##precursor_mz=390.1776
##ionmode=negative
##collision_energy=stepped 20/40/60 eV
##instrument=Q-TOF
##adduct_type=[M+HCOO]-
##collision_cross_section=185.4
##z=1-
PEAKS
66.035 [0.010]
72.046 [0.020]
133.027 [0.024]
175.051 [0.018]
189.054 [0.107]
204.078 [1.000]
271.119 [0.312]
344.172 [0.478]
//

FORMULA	C17H23N5O3
SMILES	CNC(=O)CC1(O)CCCN(C(=O)c2cnn(C)c2-n2cccc2)C1
